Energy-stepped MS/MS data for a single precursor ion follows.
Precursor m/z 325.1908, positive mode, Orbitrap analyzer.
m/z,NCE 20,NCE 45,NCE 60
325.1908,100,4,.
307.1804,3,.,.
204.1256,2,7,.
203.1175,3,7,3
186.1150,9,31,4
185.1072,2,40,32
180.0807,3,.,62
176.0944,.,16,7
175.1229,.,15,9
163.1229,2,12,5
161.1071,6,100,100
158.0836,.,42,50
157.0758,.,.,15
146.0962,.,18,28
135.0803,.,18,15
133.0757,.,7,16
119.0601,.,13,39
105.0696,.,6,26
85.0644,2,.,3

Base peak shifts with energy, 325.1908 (C20H25N2O2+) first, then 161.1071 (C10H13N2+) at the top of the ramp.
1. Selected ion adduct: [M+H]+
2. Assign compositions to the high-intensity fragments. 186.1150 C12H14N2+, 185.1072 C12H13N2+, 176.0944 C10H12N2O+, 175.1229 C11H15N2+, 163.1229 C10H15N2+, 161.1071 C10H13N2+, 158.0836 C10H10N2+, 157.0758 C10H9N2+
3. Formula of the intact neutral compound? C20H24N2O2
4. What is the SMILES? Cc1cccc(OCC(=O)Nc2ccccc2N2CCCC2)c1C
